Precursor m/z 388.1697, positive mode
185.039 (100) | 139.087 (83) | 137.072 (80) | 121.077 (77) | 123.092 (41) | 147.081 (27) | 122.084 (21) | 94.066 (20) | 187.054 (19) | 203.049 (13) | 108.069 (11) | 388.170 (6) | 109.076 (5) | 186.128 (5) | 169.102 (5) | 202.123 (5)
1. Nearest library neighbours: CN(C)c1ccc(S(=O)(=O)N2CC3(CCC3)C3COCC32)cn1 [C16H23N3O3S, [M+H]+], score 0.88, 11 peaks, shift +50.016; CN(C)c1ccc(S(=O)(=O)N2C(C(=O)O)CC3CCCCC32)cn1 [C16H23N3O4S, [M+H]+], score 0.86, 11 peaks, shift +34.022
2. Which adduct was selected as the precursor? [M+H]+
3. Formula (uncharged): C20H25N3O3S
4. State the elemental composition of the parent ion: C20H26N3O3S+
5. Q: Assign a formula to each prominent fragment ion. 147.081 C10H11O+, 123.092 C7H11N2+, 121.077 C7H9N2+
6. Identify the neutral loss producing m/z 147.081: C10H15N3O2S
7. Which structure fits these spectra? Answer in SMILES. C1CC2(CCN1S(=O)(=O)c1ccc(N(C)C)nc1)OCCc1ccccc12
8. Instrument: Bruker timsTOF Pro 2
9. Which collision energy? 40 eV
10. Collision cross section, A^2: 199.8
